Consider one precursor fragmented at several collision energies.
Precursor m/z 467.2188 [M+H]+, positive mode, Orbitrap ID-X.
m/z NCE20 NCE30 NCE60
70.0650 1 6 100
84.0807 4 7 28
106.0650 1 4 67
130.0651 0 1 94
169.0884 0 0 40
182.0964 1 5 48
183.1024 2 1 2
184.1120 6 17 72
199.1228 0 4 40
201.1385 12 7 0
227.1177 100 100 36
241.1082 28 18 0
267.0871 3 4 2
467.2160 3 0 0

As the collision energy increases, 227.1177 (C14H15N2O+) gives way to 70.0650 (C4H8N+) as the dominant ion.
{"fragments": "241.1082 C13H13N4O+; 227.1177 C14H15N2O+; 201.1385 C13H17N2+; 199.1228 C13H15N2+; 184.1120 C13H14N+; 182.0964 C13H12N+; 169.0884 C12H11N+; 130.0651 C9H8N+", "formula": "C27H26N6O2", "smiles": "O=C(Nc1cccc(Cn2nc3ccccn3c2=O)c1)N1CCCC(c2cc3ccccc3[nH]2)C1"}
